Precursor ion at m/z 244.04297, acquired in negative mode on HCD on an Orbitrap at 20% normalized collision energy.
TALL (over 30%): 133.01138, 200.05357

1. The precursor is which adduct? [M-H]-
2. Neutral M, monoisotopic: 245.0510
3. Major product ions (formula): 200.05357 C12H10NS-
4. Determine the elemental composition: C13H11NO2S
5. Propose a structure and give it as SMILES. O=C(O)c1sc(C2CC2)nc1-c1ccccc1
6. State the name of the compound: 2-cyclopropyl-4-phenyl-1,3-thiazole-5-carboxylic acid
